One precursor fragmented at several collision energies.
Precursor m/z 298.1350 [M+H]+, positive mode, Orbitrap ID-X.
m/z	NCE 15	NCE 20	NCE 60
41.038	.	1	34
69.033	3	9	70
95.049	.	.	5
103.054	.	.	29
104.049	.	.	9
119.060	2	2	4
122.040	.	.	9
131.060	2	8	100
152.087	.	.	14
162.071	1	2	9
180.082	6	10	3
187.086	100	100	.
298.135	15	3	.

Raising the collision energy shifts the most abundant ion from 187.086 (C11H11N2O+) to 131.060 (C8H7N2+).
Question: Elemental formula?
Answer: C17H16FN3O
Question: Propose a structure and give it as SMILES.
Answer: CC(Cn1ncc2ccccc21)C(=O)Nc1ccc(F)cc1
